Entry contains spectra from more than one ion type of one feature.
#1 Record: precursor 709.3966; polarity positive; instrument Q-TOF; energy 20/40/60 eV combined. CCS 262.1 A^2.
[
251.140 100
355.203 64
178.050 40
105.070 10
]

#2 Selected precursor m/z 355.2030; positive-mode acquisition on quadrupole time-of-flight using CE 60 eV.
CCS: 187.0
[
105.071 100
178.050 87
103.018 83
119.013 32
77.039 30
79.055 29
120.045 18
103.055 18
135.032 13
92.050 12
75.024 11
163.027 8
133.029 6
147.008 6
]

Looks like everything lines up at 354.1947 from 709.3966 as [2M+H]+, 354.1957 from 355.2030 as [M+H]+ neutral.
1. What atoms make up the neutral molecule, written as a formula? C21H26N2O3
2. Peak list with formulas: from the [M+H]+ precursor, 178.050 C9H8NO3+, 119.013 C7H3O2+, 105.071 C8H9+, 103.018 C7H3O+, 77.039 C6H5+
3. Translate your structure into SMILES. CCCCN(C(=O)c1cc(C(N)=O)ccc1OC)C(C)c1ccccc1
